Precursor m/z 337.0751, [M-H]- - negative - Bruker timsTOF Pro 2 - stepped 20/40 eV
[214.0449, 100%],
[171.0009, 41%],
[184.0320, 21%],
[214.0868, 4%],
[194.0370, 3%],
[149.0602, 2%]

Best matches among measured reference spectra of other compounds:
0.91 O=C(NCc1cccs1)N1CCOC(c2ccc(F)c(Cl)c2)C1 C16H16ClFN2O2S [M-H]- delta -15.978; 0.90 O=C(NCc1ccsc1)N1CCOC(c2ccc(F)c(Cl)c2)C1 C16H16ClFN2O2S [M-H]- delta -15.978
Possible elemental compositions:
C14H20F2O3S2 (+0.5 ppm), C9H13ClF2N8O2 (+1.7 ppm), C11H21F3O4S2 (-2.8 ppm), C16H16ClFN2O3 (-2.9 ppm), C7H18ClF2N6O3P (-3.2 ppm); 100 CHNOPSFCl formulas within 10 ppm
Give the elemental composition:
C16H16ClFN2O3
Assign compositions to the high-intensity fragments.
214.0449 C10H10ClFNO-, 194.0370 C10H9ClNO-, 184.0320 C9H8ClFN-
Annotation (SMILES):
O=C(NCc1ccco1)N1CCOC(c2ccc(F)c(Cl)c2)C1
